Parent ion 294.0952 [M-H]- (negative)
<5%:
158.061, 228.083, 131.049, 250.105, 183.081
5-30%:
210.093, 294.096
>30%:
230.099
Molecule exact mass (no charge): 295.1020
Molecular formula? C15H15F2NO3
Ion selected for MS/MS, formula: C15H14F2NO3-
Annotate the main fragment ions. 230.099 C14H13FNO-, 228.083 C14H11FNO-, 158.061 C10H8NO-
Deduced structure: O=C(O)C1CCN(Cc2coc3ccccc23)CC1(F)F
Instrument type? Bruker timsTOF Pro 2
Which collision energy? 20 eV
Collision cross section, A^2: 169.9
